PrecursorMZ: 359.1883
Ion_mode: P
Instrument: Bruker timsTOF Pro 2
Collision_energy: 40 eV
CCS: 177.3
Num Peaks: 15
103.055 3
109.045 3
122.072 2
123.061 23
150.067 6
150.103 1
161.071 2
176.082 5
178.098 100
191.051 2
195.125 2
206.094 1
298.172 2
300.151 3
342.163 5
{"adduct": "[M+H]+", "formula": "C19H23FN4O2", "smiles": "CC(CC(=O)N1CCC(c2nc(C(N)=O)c[nH]2)CC1)c1ccccc1F"}
